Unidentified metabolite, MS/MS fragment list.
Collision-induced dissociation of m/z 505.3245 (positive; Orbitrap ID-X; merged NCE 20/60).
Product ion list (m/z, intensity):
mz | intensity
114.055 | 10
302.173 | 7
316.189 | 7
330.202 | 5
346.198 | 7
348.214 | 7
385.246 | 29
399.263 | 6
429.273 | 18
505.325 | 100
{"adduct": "[M+H]+", "formula": "C24H40N8O4", "class": "Organic nitrogen compounds > Organonitrogen compounds > Amines", "smiles": "OCCN(CCO)c1nc(N2CCCCC2)c2nc(N(CCO)CCO)nc(N3CCCCC3)c2n1", "name": "dipyridamole"}
